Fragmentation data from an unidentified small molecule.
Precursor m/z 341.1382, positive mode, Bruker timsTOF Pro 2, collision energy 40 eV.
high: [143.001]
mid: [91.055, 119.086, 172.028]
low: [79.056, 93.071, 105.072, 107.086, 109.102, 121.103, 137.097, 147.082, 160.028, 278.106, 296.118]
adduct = [M+H]+
formula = C15H21ClN4O3
name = (2R,5S)-5-[1-(4-chloro-1-methyl-1H-pyrazole-5-carbonyl)piperidin-4-yl]oxolane-2-carboxamide
smiles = Cn1ncc(Cl)c1C(=O)N1CCC(C2CCC(C(N)=O)O2)CC1
